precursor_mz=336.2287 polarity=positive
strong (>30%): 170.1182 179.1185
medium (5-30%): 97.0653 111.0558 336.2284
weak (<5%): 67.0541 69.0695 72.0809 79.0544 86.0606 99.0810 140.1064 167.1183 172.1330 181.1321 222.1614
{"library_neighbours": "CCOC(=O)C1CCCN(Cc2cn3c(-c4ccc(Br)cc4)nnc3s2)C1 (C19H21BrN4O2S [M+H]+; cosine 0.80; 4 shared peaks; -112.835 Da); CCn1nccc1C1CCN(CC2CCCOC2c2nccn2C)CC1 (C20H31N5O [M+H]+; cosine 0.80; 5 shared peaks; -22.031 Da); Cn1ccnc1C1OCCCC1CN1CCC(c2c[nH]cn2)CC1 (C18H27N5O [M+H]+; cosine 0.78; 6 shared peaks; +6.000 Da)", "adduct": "[M+H]+", "formula": "C18H29N3O3", "groups": "tertiary amine, morpholine, imidazole", "smiles": "Cn1ccnc1C1OCCCC1CN1CCOC2(CCOCC2)C1", "instrument": "Bruker timsTOF Pro 2", "collision_energy": "40 eV", "ccs": "177.7"}
